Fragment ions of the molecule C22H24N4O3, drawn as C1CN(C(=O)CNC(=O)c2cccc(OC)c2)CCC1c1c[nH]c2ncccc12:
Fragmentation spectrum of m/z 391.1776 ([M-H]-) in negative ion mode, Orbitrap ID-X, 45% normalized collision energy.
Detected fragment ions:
HIGH: 200.119 190.050 146.061
